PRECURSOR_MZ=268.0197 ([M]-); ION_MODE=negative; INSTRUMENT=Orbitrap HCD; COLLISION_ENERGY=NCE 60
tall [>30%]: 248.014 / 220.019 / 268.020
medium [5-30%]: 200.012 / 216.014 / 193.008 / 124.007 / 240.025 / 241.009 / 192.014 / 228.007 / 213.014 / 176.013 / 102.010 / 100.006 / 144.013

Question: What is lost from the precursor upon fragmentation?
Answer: CO (carbon monoxide) to 240.025
Question: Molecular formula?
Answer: C13H2F2N4O
Question: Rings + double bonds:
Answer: 14
Question: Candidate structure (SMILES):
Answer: N#Cc1nc2c(nc1C#N)-c1cc(F)c(F)cc1C2=O
Question: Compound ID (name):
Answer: NQO1 substrate
